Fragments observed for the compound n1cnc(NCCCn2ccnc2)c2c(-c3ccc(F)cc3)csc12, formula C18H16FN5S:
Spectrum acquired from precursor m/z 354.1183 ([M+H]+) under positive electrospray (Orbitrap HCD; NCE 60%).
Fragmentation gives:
189.0171 34
214.0125 9 C12H5FNS+
216.0280 100
229.0234 5 C12H6FN2S+
231.0390 9 C12H8FN2S+
241.0233 11 C13H6FN2S+
258.0498 65 C13H9FN3S+
286.0814 18 C15H13FN3S+
